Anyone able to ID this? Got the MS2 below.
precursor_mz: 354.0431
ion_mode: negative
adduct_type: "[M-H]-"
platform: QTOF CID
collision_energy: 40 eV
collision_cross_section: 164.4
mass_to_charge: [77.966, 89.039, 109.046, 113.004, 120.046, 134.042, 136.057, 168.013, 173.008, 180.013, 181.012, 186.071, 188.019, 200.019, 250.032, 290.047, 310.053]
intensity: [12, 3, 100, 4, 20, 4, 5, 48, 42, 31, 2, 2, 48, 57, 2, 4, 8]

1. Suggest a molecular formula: C13H13F4NO4S
2. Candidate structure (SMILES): Cc1cccc(S(=O)(=O)N2CC(C(=O)O)C(C(F)(F)F)C2)c1F
